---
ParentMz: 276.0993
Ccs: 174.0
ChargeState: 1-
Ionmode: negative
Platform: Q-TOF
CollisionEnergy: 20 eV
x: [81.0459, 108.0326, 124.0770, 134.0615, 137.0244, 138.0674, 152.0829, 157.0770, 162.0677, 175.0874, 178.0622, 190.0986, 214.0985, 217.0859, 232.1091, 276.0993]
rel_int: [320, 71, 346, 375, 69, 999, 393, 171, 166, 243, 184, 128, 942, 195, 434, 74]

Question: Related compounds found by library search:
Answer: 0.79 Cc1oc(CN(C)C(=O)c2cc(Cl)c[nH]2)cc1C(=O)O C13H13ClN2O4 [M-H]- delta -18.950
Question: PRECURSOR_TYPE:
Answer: [M-H]-
Question: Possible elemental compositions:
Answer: C13H15N3O4 (+1.2 ppm), C9H19F3NO3P (+4.0 ppm), C11H12FN7O (-7.8 ppm), C13H15F4NO (-8.7 ppm), C11H14F3N3O2 (+10.0 ppm); 21 CHNOPSFCl formulas within 10 ppm
Question: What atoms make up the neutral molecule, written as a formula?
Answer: C13H15N3O4
Question: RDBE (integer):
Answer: 8
Question: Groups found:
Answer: carboxylic acid, amide, furan, pyrazole
Question: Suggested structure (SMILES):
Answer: Cc1cc(C(=O)N(C)Cc2cc(C(=O)O)c(C)o2)n[nH]1
